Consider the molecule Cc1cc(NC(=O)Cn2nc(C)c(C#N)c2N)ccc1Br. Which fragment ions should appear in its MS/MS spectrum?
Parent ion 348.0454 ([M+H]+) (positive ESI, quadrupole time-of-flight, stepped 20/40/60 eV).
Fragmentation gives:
67.0292 | 8; 79.0290 | 3; 93.0452 | 3; 106.0406 | 13; 108.0560 | 14; 118.0660 | 4; 119.0736 | 4; 123.0670 | 2; 135.0672 | 100; 147.0693 | 3; 163.0619 | 3; 197.9914 | 5; 348.0453 | 26
